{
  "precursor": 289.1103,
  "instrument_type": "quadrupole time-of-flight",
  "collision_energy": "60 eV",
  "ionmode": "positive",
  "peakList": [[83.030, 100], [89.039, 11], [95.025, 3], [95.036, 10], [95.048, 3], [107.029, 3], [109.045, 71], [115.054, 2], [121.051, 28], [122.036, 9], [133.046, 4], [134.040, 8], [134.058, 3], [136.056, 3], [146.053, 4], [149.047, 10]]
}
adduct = [M+H]+
formula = C14H13FN4O2
smiles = COCc1cc(Oc2cc(F)ccc2C)n2ncnc2n1
